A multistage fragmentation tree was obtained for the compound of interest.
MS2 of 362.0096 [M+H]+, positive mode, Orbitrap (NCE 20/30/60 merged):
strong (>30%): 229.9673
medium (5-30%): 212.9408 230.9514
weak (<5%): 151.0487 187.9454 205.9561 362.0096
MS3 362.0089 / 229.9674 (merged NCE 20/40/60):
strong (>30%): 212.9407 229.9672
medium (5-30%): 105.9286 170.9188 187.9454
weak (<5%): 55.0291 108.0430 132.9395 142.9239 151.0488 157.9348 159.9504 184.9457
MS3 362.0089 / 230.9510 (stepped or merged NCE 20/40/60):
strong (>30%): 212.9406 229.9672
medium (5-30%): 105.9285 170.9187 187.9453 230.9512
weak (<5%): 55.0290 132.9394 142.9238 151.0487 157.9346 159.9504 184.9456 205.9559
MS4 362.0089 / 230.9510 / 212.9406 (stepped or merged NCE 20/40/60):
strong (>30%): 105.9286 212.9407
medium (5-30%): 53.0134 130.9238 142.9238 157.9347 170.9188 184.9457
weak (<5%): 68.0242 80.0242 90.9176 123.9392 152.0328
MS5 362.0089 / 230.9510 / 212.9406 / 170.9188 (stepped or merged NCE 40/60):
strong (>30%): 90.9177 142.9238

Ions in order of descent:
C10H13BrN5O5+, minus C5H8O4 gives C5H5BrN5O+
- Based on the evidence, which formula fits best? C10H12BrN5O5
- Structural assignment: Nc1nc(=O)c2nc(Br)n(C3OC(CO)C(O)C3O)c2[nH]1
- Substance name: 8-Bromoguanosine
